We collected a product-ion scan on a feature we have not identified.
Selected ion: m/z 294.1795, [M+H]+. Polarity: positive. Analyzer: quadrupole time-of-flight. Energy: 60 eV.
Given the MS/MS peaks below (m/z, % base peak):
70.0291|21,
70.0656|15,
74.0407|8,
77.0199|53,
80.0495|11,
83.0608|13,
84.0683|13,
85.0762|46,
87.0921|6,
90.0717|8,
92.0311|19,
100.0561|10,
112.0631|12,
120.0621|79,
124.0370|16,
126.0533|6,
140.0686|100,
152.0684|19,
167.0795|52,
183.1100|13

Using [M+H]+, the arithmetic 294.1795 - 1.0073 gives 293.1722 Da for M.
Formula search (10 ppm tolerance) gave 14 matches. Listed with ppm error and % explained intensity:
C13H22F3N3O +2.5 ppm, 100%
C11H19N9O +3.3 ppm, 81%
C16H21F2N3 +6.4 ppm, 54%
The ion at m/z 77.0199 discriminates the candidates: C13H22F3N3O gives C3H3F2+, while C11H19N9O offers no subformula.
Best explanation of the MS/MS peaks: C13H22F3N3O (+2.5 ppm, RDBE 3).
Breaking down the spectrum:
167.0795 C6H10F3N2+, loss of C7H13NO
140.0686 C5H9F3N+, loss of C8H14N2O
120.0621 C5H8F2N+, loss of C8H15FN2O
85.0762 C4H9N2+, loss of C9H14F3NO
77.0199 C3H3F2+, loss of C10H20FN3O
Bond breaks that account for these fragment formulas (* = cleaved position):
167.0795 *C(N1CCN(*)CC1)C(F)(F)F
85.0762 *N1CCN(*)CC1
With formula C13H22F3N3O, the structure that explains the spectrum is CC(N1CCN(C(=O)NCCC2CC2)CC1)C(F)(F)F.
